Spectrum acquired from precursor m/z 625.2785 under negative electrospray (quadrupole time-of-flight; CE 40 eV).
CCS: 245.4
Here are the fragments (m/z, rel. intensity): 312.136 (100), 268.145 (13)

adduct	[2M-H]-
formula	C17H19N3O3
precursor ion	C34H37N6O6-
smiles	O=C(O)C1CCCC(C(=O)Nc2cnn(-c3ccccc3)c2)C1
name	3-[(1-phenyl-1H-pyrazol-4-yl)carbamoyl]cyclohexane-1-carboxylic acid
